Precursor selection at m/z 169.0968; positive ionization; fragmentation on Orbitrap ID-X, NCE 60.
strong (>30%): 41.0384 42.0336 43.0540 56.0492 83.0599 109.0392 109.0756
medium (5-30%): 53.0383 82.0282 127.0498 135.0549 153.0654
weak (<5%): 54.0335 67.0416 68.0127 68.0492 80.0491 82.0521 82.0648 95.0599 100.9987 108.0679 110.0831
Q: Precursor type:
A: [M+H]+
Q: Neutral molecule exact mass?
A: 168.0899
Q: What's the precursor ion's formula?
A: C8H13N2O2+
Q: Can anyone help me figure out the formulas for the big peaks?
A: 153.0654 C7H9N2O2+, 135.0549 C7H7N2O+, 127.0498 C5H7N2O2+, 109.0756 C6H9N2+, 109.0392 C5H5N2O+, 83.0599 C4H7N2+, 43.0540 C3H7+, 41.0384 C3H5+
Q: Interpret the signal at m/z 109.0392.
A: C5H5N2O+
Q: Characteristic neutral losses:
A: C3H6 (propene) to 127.0498
Q: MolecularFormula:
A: C8H12N2O2
Q: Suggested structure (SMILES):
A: Cc1[nH]nc(C(C)C)c1C(=O)O
